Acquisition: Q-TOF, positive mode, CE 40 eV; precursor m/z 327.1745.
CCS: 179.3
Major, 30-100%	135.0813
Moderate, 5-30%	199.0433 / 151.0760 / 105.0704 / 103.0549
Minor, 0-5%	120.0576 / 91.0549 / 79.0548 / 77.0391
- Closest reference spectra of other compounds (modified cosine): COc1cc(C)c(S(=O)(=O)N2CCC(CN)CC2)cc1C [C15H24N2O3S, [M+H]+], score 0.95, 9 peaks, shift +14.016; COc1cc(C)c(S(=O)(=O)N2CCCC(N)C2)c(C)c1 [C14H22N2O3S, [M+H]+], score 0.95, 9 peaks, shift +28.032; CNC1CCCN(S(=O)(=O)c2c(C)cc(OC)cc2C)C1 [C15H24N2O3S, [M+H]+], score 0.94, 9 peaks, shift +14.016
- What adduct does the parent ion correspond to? [M+H]+
- Suggest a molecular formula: C16H26N2O3S
- Assigned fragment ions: 199.0433 C9H11O3S+, 135.0813 C9H11O+, 105.0704 C8H9+, 103.0549 C8H7+, 91.0549 C7H7+
- Double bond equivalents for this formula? 5
- 2D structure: CNCC1CCN(S(=O)(=O)c2cc(C)c(OC)cc2C)CC1
- Assigned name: {[1-(4-methoxy-2,5-dimethylbenzenesulfonyl)piperidin-4-yl]methyl}(methyl)amine
